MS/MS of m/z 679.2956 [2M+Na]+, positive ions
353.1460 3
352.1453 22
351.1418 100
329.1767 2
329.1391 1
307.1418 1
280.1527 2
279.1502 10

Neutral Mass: 328.1535
Formula: C17H20N4O3
Groups: carboxylic acid, amide, benzene ring, piperidine
Name: 1-[1-(3,4-dimethylbenzoyl)piperidin-3-yl]-1H-1,2,3-triazole-4-carboxylic acid
Smiles: Cc1ccc(C(=O)N2CCCC(n3cc(C(=O)O)nn3)C2)cc1C
Instrument: Bruker timsTOF Pro 2
Collision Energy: 20 eV
Ccs: 262.4
